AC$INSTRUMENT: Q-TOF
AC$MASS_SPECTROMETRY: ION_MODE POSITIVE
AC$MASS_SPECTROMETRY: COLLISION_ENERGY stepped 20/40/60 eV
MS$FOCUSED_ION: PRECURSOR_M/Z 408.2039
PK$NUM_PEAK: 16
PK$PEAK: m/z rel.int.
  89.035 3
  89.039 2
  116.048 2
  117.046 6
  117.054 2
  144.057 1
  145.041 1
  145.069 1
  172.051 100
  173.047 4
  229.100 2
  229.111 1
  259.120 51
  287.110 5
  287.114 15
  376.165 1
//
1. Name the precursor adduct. [M+H]+
2. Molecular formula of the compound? C22H25N5O3
3. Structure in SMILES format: COCCN(CC(=O)Nc1cccc(C)c1C)C(=O)c1cnn(-c2ccccc2)n1
